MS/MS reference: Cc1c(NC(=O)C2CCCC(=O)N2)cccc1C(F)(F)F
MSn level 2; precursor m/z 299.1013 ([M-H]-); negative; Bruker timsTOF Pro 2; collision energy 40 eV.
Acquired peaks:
# peak_mz	relative abundance	Ion
96.0450	8	C5H6NO-
134.0414	11	C8H5FN-
154.0470	97	C8H6F2N-
174.0529	100	C8H7F3N-
184.0377	8	C9H5F3N-
197.0449	15
238.0850	16	C13H11F3N-
264.0663	5	C14H9F3NO-
281.0911	21	C14H12F3N2O-
299.1017	18	C14H14F3N2O2-
